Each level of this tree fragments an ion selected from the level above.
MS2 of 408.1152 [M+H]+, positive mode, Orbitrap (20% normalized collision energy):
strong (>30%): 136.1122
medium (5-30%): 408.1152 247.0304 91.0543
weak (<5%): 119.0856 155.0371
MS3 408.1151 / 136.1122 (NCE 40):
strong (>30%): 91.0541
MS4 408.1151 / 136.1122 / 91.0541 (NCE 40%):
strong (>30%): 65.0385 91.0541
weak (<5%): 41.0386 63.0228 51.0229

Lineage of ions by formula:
C19H23ClN3O3S+, minus C10H9ClN2O3S gives C9H14N+, minus C2H7N gives C7H7+
Q: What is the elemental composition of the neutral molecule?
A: C19H22ClN3O3S
Q: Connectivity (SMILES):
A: O=C(NCCCc1ccccc1)Nc1ccc(Cl)c(N2CCCS2(=O)=O)c1
